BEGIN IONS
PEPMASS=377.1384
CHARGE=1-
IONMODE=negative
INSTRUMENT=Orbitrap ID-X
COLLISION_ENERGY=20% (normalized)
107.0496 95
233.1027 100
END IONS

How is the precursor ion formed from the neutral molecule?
[M+Cl]-
Give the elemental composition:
C18H22N4O3
Give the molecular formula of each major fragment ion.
107.0496 C7H7O-
Proposed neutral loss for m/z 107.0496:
C11H15ClN4O2
Give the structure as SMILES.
Cc1ccccc1OCc1nc(C#N)c(NCCN2CCOCC2)o1
